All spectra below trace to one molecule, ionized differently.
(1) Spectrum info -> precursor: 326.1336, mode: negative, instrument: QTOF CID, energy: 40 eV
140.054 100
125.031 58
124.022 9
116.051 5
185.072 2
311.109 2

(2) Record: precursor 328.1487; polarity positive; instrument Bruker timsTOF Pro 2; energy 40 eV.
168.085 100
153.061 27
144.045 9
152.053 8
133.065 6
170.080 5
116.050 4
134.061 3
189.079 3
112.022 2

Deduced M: 327.1409 from 326.1336 as [M-H]-; 327.1414 from 328.1487 as [M+H]+.
Neutral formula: C18H21N3OS
Which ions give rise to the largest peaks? from the [M+H]+ precursor, 168.085 C9H14NS+; 153.061 C8H11NS+; 152.053 C8H10NS+; 144.045 C9H6NO+; 133.065 C9H9O+
What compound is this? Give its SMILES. CC(NC(=O)c1cccc(CC#N)c1)c1nc(C(C)(C)C)cs1
Best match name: N-[1-(4-tert-butyl-1,3-thiazol-2-yl)ethyl]-3-(cyanomethyl)benzamide
